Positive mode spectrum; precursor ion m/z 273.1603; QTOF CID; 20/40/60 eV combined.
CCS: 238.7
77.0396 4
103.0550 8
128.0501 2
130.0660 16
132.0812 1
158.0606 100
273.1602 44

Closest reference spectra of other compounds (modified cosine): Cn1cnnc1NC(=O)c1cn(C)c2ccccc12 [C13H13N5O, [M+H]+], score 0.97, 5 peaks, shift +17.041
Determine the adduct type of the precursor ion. [M+H]+
Which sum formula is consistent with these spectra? C16H20N2O2
Label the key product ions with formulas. 158.0606 C10H8NO+; 130.0660 C9H8N+; 77.0396 C6H5+
Assigned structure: CCC1(CNC(=O)c2cn(C)c3ccccc23)COC1
